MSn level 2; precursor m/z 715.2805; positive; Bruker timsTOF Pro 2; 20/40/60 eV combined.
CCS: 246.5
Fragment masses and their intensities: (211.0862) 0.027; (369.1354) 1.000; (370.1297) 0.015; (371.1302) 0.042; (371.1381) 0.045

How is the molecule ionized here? [2M+Na]+. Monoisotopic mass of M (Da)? 346.1463. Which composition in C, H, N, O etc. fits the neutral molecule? C17H22N4O2S. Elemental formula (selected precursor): C34H44N8NaO4S2+.
